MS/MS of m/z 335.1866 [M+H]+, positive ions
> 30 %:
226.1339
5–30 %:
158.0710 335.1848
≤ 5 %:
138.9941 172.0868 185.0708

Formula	C20H22N4O
Smiles	Cn1ccc(CN2CCC(c3ccc4cccnc4n3)CC2)cc1=O
Instrument	Orbitrap ID-X
Collision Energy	30% (normalized)
